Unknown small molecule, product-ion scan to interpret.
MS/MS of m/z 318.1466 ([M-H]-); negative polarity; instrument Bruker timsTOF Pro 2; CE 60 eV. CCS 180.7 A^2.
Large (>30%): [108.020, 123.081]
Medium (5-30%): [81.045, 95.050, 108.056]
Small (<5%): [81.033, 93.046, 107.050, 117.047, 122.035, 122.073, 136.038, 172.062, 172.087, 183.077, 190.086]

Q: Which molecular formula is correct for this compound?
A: C16H21N3O4
Q: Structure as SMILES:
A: CCc1cc(C(=O)Nc2cnn(C(C)(C)C(=O)O)c2)oc1CC
Q: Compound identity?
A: 2-[4-(4,5-diethylfuran-2-amido)-1H-pyrazol-1-yl]-2-methylpropanoic acid
